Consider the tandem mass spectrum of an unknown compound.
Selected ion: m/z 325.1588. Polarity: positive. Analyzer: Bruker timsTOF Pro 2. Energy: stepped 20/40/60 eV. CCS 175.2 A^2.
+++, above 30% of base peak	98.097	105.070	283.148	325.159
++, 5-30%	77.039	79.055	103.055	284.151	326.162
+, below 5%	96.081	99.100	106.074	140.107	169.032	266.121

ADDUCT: [M+H]+
FORMULA: C16H24N2O3S
GROUPS: amide, sulfonamide, benzene ring, piperidine
SMILES: c1cc(C)cc(S(=O)(=O)NCC2CCN(C(C)=O)CC2)c1C
